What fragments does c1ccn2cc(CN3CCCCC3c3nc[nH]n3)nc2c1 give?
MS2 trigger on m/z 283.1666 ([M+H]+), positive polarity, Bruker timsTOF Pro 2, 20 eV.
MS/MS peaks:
214.1349 999 C13H16N3+
283.1674 738 C15H19N6+
131.0610 278 C8H7N2+
200.0933 54
151.0986 22 C7H11N4+
Collision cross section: 164.8
